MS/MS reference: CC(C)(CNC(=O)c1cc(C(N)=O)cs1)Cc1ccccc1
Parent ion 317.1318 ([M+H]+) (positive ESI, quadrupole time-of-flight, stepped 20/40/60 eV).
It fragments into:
85.012: 95,
91.055: 621,
105.071: 184,
110.991: 203,
128.017: 126,
135.986: 45,
153.997: 1000,
171.023: 556,
317.132: 969
CCS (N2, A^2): 171.8
